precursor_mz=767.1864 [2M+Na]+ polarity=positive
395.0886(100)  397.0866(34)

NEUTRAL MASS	372.0989
FORMULA	C18H17ClN4O3
INSTRUMENT	Bruker timsTOF Pro 2
COLLISION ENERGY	20 eV
CCS	270.8
